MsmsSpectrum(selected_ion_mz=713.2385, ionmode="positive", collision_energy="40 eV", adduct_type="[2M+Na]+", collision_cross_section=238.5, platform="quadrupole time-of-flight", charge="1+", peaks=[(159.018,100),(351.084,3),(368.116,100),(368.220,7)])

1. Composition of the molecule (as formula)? C18H20ClN3O2
